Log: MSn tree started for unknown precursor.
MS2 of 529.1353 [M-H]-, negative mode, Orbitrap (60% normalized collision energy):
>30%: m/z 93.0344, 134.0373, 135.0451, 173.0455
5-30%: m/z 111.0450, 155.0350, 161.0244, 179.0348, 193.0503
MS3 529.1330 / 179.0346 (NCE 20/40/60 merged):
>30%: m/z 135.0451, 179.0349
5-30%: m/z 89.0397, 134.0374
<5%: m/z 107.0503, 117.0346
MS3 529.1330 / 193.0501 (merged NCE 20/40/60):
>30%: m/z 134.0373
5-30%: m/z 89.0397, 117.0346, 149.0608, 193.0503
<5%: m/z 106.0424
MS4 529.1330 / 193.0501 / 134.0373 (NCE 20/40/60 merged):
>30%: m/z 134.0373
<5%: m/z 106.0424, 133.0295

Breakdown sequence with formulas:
C26H25O12-, minus C17H18O8 gives C9H7O4-
C26H25O12-, minus C16H16O8 gives C10H9O4-, minus C2H3O2 gives C8H6O2-
1. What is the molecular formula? C26H26O12
2. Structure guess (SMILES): COc1ccc(C=CC(=O)OC2C(O)CC(O)(C(=O)O)CC2OC(=O)C=Cc2ccc(O)c(O)c2)cc1O
